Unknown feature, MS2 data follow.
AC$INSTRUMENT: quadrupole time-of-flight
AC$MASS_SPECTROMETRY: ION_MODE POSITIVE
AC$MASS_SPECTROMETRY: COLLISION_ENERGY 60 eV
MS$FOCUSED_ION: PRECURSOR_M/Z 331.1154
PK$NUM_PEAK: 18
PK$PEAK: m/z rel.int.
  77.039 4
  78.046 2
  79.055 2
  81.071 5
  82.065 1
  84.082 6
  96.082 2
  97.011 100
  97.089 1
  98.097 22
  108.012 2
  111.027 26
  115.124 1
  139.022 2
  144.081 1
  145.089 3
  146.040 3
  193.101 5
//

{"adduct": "[M+H]+", "formula": "C14H22N2O3S2", "name": "N-({1-[3-(thiophen-3-yl)propanoyl]piperidin-2-yl}methyl)methanesulfonamide", "smiles": "CS(=O)(=O)NCC1CCCCN1C(=O)CCc1ccsc1"}
